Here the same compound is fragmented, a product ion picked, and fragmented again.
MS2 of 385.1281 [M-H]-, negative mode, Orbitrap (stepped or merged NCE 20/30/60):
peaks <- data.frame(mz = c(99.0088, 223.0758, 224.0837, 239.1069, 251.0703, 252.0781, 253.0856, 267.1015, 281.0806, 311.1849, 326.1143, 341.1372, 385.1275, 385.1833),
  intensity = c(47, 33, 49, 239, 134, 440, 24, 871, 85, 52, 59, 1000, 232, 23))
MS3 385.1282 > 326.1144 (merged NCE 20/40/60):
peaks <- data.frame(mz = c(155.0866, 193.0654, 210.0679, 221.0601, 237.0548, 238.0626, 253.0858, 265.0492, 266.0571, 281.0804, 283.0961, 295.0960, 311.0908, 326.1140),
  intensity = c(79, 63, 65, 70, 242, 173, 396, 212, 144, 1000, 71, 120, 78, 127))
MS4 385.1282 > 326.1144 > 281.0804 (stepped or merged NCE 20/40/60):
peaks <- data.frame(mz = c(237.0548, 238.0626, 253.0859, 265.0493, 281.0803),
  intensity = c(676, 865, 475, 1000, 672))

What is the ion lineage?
C21H21O7- -(C2H3O2)-> C19H18O5- -(C2H5O)-> C17H13O4-
FORMULA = C21H22O7
CLASS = Lipids and lipid-like molecules > Steroids and steroid derivatives > Oxasteroids and derivatives
SMILES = COCC1OC(=O)c2coc3c2C1(C)C1=C(C3=O)C2CCC(=O)C2(C)CC1O
